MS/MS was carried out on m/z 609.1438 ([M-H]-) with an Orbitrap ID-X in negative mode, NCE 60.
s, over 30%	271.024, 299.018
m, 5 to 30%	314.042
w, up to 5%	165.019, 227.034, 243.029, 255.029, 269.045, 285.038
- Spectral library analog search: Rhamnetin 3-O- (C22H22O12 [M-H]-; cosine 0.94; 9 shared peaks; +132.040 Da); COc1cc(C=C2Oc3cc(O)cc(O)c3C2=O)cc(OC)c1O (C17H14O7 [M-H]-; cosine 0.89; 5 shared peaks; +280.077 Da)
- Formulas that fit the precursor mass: C28H30F3N2O6PS (-0.6 ppm), C20H38ClF3O11S2 (+2.4 ppm), C27H30O16 (-3.8 ppm); 507 CHNOPSFCl formulas within 5 ppm
- Determine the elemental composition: C27H30O16
- How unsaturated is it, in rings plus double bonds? 13
- Give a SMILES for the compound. COc1cc(O)c2c(=O)c(OC3OC(CO)C(O)C(O)C3OC3OCC(O)C(O)C3O)c(-c3ccc(O)c(O)c3)oc2c1
